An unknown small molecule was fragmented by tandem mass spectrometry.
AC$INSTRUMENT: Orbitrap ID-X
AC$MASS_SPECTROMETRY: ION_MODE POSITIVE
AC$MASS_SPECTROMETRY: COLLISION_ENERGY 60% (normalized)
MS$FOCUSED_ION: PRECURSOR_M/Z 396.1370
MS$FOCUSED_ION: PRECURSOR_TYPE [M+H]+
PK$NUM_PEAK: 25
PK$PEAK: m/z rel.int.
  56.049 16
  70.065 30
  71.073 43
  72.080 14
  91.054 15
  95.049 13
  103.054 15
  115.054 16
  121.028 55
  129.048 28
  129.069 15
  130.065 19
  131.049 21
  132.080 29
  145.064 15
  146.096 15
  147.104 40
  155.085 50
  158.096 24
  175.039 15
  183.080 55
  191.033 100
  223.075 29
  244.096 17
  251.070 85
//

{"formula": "C21H21N3O3S", "smiles": "c1(C(CC(CC)=NNC(N)=S)c2c(O)c3ccccc3oc2=O)ccccc1", "name": "3-{3-[(aminocarbothioyl)hydrazono]-1-phenylpentyl}-4-hydroxy-2H-chromen-2-one"}
